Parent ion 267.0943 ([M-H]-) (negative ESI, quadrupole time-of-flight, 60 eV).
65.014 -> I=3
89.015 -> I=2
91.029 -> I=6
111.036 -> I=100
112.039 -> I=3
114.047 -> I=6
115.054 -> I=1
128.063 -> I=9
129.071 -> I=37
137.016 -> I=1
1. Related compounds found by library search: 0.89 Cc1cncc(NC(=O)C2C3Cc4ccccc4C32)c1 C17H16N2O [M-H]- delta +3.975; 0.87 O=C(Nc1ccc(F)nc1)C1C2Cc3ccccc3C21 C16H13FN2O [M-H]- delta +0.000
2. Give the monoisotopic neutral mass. 268.1012
3. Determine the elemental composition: C16H13FN2O
4. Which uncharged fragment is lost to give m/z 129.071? C6H3FN2O
5. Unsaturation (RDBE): 11
6. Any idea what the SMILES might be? O=C(Nc1cncc(F)c1)C1C2Cc3ccccc3C21
